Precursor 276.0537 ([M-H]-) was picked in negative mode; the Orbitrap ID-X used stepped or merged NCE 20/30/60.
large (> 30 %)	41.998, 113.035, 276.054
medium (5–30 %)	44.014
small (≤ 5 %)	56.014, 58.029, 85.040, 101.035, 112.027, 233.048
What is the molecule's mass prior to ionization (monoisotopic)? 277.0618. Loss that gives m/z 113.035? C9H6ClN. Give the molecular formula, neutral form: C13H12ClN3O2. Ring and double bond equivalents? 9. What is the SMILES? c1ccc(Cl)c2[nH]cc(CC3NC(=O)N(C)C3=O)c12. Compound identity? Necrostatin 2.
